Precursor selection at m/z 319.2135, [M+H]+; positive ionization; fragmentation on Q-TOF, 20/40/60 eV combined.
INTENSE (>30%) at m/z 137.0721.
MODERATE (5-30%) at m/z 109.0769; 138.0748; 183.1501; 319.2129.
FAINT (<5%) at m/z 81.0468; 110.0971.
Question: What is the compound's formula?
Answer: C17H26N4O2
Question: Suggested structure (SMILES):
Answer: O=C1CCCN1C1CCCN(Cc2cnc3n2CCOC3)CC1
Question: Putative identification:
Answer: 1-[1-({5H,6H,8H-imidazo[2,1-c][1,4]oxazin-3-yl}methyl)azepan-4-yl]pyrrolidin-2-one
